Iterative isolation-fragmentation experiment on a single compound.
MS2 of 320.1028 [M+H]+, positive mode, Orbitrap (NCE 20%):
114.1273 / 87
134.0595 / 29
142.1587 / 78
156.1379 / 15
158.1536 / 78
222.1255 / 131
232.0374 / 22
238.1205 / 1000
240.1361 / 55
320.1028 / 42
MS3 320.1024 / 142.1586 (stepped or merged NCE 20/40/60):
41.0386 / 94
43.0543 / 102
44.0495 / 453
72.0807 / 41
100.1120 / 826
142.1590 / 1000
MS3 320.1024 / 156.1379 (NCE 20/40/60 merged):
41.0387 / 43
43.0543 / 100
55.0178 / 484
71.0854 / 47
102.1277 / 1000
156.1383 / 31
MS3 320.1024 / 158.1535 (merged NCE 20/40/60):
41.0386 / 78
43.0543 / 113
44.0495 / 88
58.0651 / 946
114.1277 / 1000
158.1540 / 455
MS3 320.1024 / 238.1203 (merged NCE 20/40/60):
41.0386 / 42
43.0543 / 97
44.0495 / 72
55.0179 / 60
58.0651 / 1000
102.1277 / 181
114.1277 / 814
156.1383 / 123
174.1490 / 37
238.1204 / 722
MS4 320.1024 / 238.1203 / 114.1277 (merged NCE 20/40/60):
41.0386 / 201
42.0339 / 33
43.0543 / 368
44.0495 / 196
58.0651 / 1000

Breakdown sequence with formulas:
C9H24NO7P2+, minus H4O7P2 gives C9H20N+
C9H24NO7P2+, minus H6O6P2 gives C9H18NO+
C9H24NO7P2+, minus H4O6P2 gives C9H20NO+
C9H24NO7P2+, minus H3O3P gives C9H21NO4P+, minus C2H5O4P gives C7H16N+
Question: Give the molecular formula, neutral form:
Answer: C9H23NO7P2
Question: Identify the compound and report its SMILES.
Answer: C(O)(CCN(C)CCCCC)(P(=O)(O)O)P(=O)(O)O
Question: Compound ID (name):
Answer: Ibandronic Acid
